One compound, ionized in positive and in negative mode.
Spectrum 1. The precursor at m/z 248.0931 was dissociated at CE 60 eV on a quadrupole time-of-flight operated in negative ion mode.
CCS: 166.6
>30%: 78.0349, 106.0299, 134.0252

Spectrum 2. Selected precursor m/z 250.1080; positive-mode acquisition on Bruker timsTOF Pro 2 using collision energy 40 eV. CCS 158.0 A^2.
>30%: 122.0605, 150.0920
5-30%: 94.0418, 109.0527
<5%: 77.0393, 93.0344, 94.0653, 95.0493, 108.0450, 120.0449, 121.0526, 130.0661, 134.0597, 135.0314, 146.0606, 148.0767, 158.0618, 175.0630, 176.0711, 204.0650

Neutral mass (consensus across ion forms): 249.1004 from 248.0931 as [M-H]-, 249.1007 from 250.1080 as [M+H]+
formula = C13H15NO4
fragments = from the [M-H]- precursor, 134.0252 C7H4NO2-; 106.0299 C6H4NO-; 78.0349 C5H4N-
smiles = CCOc1ccc(N2CC(C(=O)O)CC2=O)cc1
name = 1-(4-ethoxyphenyl)-5-oxopyrrolidine-3-carboxylic acid
